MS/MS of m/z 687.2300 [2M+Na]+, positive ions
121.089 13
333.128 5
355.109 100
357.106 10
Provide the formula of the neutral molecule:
C17H20N2O3S
What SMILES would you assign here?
CC(=O)Nc1cc(S(=O)(=O)Nc2ccc(C)cc2C)ccc1C
Which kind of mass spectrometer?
Bruker timsTOF Pro 2
CE:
40 eV
CCS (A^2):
256.5
